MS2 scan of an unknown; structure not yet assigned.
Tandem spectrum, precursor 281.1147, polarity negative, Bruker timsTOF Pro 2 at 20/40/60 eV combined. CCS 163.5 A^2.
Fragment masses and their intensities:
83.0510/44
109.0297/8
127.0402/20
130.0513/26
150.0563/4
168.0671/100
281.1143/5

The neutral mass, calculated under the [M-H]- assumption, is 281.1147 + 1.0073 = 282.1220 Da.
The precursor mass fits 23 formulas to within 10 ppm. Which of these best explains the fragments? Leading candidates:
C13H18N2O5 +1.4 ppm, 100%
C11H20F2N2O2S +2.2 ppm, 98%
C11H15FN6O2 -7.4 ppm, 100%
C12H19N4O2P -9.2 ppm, 100%
Fragment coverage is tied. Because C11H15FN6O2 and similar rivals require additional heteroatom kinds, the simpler C13H18N2O5 is chosen (+1.4 ppm; RDBE 6).
Which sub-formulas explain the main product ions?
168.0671 C8H10NO3-, loss of C5H7NO2
150.0563 C8H8NO2-, loss of C5H9NO3
130.0513 C5H8NO3-, loss of C8H9NO2
127.0402 C6H7O3-, loss of C7H10N2O2
109.0297 C6H5O2-, loss of C7H12N2O3
83.0510 C5H7O-, loss of C8H10N2O4
Conclusion: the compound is Cc1noc(C)c1C(C)C(=O)N1CCOCC1C(=O)O, formula C13H18N2O5.
